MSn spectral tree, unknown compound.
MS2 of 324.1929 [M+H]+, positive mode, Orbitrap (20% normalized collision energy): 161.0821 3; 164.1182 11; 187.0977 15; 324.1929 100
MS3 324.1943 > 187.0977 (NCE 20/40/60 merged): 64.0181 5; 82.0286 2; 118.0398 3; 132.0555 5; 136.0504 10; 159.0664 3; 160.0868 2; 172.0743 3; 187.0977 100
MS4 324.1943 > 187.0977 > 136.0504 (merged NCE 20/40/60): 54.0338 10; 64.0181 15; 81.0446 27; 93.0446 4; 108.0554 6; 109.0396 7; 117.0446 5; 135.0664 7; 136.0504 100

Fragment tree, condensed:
C17H22N7+ -(C7H11N3)-> C10H11N4+
formula	C17H21N7
smiles	CCc1c(C)ncnc1N1CCN(c2nccn3nccc23)CC1
